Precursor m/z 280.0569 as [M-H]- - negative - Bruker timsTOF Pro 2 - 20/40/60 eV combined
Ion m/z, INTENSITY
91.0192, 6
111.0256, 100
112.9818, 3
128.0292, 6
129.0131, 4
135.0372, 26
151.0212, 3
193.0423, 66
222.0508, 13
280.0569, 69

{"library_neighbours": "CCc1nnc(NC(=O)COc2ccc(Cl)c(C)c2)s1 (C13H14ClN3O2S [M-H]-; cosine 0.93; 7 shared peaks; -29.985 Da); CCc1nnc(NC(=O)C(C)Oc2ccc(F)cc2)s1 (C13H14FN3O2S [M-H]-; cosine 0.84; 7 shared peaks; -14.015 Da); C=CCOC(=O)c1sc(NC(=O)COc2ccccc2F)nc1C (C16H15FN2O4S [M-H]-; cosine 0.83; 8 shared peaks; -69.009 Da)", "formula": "C12H12FN3O2S", "groups": "amide, benzene ring, aryl fluoride", "smiles": "O=C(COc1ccc(F)cc1)Nc1nnc(CC)s1"}
